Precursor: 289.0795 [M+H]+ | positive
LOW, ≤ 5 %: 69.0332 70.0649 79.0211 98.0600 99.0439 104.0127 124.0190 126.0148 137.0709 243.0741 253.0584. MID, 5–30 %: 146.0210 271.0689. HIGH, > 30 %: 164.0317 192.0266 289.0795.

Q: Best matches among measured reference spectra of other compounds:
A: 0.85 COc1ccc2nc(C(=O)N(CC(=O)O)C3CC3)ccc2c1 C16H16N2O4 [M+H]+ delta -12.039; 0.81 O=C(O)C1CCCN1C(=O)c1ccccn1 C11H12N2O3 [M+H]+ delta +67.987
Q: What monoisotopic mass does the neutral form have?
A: 288.0722
Q: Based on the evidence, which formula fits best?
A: C12H11F3N2O3
Q: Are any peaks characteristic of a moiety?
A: 70.0649 = pyrrolinium (proline/pyrrolidine immonium)
Q: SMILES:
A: O=C(O)C1CCN(C(=O)c2ccc(C(F)(F)F)cn2)C1
Q: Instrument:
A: Orbitrap ID-X
Q: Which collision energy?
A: merged NCE 20/30/60
